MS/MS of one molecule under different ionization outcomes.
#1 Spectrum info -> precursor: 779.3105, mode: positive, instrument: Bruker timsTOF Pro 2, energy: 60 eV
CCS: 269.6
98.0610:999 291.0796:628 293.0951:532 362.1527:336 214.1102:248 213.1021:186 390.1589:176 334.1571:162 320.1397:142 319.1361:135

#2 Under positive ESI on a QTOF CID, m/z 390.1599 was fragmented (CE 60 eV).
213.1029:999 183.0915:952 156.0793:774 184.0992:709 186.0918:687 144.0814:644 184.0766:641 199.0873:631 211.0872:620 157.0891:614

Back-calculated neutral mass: 389.1516 from 779.3105 as [2M+H]+, 389.1526 from 390.1599 as [M+H]+.
formula: C18H23N5O3S
fragments: from the [M+H]+ precursor, 211.0872 C13H11N2O+, 183.0915 C12H11N2+
smiles: Cc1c(C(=O)N2CCCC2)nnn1-c1cccc2c1CCN(S(C)(=O)=O)C2
name: 2-methanesulfonyl-5-[5-methyl-4-(pyrrolidine-1-carbonyl)-1H-1,2,3-triazol-1-yl]-1,2,3,4-tetrahydroisoquinoline
